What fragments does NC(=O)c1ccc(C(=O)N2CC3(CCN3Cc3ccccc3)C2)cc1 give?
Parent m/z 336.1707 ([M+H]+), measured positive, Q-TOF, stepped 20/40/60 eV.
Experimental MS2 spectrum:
Mass: 91.0545 103.0178 120.0811 148.0397 172.1123 217.0975 336.1709
rel_int: 100 4 27 8 9 6 11
